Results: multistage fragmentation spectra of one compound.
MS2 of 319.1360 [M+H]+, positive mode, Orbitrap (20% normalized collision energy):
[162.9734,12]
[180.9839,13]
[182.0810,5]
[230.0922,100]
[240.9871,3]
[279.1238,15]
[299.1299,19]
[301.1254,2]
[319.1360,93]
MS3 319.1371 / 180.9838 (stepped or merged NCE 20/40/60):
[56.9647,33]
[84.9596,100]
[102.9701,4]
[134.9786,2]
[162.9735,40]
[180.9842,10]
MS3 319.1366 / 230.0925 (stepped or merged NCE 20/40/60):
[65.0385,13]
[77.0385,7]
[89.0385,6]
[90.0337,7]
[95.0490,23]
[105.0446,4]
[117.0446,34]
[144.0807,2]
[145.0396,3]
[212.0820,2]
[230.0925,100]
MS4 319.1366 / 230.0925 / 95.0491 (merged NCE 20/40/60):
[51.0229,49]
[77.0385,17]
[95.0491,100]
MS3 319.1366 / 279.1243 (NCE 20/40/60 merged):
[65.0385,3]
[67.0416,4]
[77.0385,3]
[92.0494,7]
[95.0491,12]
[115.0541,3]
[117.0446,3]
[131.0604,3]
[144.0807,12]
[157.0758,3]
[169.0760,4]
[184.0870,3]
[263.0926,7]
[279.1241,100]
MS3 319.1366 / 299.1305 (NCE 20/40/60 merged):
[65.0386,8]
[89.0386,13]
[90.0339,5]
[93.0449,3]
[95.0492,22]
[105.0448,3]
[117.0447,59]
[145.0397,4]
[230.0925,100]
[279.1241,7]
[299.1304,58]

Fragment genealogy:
C16H17F2N4O+, minus F2H2 gives C16H15N4O+
C16H17F2N4O+, minus FH gives C16H16FN4O+
1. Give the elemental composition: C16H16F2N4O
2. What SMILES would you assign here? O=C(NC1(C(F)F)CC1)c1nc(C2CC2)n(-c2ccccc2)n1
